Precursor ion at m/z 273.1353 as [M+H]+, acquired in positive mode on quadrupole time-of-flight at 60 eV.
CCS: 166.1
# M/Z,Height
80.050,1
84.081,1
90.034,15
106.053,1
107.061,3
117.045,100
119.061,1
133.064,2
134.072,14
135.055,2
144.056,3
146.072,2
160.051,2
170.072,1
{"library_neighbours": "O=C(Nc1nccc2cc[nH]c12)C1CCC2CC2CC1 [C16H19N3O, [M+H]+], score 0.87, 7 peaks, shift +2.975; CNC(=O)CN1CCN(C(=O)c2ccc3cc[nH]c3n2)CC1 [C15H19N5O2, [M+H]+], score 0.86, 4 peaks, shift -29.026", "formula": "C14H16N4O2", "smiles": "CC1(C(=O)Nc2cc3cc[nH]c3cn2)CCC(=O)NC1", "name": "3-methyl-6-oxo-N-{1H-pyrrolo[2,3-c]pyridin-5-yl}piperidine-3-carboxamide"}
